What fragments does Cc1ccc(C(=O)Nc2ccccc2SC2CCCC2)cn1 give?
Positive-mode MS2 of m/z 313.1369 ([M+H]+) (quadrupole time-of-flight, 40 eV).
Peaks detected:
**above 30% of base peak** 93.0578 [C6H7N+] / 120.0451 [C7H6NO+] / 215.0641 [C12H11N2S+] / 227.0640 [C13H11N2S+] / 245.0746 [C13H13N2OS+]
**5-30%** 92.0499 [C6H6N+] / 110.0607 / 131.0612 / 183.0919 [C12H11N2+] / 211.0869 [C13H11N2O+] / 216.0706 [C12H12N2S+] / 313.1374 [C18H21N2OS+]
CCS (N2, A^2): 180.9
